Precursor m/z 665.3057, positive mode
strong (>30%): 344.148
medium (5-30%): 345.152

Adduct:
[2M+Na]+
What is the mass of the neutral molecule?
321.1590
Molecular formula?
C18H19N5O
MS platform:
Bruker timsTOF Pro 2
Which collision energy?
20 eV
Collision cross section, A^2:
236.3
